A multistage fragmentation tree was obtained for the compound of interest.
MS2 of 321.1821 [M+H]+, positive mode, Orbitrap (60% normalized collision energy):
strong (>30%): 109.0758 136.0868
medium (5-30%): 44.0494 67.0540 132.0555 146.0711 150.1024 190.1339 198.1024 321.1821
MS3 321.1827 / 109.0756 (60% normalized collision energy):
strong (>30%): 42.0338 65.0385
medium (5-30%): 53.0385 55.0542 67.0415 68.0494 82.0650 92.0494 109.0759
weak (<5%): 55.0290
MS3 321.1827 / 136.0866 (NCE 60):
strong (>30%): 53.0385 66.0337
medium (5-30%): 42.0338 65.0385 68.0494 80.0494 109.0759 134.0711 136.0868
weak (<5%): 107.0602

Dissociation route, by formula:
C18H21N6+, minus C12H12N4 gives C6H9N2+
C18H21N6+, minus C11H11N3 gives C7H10N3+
Formula: C18H20N6
Smiles: Cc1ncnc(N2CC3CN(c4cccc(C#N)n4)CC3C2)c1C
